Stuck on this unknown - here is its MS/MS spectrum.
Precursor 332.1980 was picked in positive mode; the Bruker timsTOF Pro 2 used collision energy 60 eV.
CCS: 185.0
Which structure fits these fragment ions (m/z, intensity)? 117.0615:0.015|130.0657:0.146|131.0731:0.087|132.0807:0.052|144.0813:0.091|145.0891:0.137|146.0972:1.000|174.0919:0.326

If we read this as [M+H]+, the neutral should be 332.1980 - 1.0073 = 331.1907 Da.
formula_candidates=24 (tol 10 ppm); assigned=C18H25N3O3; error=+3.4 ppm; rdbe=8
With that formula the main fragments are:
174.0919 C11H12NO+, loss of C7H14N2O2
146.0972 C10H12N+, loss of C8H14N2O3
145.0891 C10H11N+, loss of C8H15N2O3
144.0813 C10H10N+, loss of C8H16N2O3
132.0807 C9H10N+, loss of C9H16N2O3
131.0731 C9H9N+, loss of C9H17N2O3
130.0657 C9H8N+, loss of C9H18N2O3
The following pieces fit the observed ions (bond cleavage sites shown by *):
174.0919 *Cc1ccc2c(c1)CCC(=O)N2C
Match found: C18H25N3O3 / COCC1(C(N)=O)CCCN1Cc1ccc2c(c1)CCC(=O)N2C
